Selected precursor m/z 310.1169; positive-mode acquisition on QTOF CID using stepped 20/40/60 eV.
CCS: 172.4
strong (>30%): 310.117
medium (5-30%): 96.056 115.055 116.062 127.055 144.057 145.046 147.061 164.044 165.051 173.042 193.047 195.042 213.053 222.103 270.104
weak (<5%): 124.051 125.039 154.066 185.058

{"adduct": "[M+H]+", "formula": "C15H14F3N3O", "smiles": "Cn1cc(NC(=O)C2CC2c2ccccc2C(F)(F)F)cn1"}
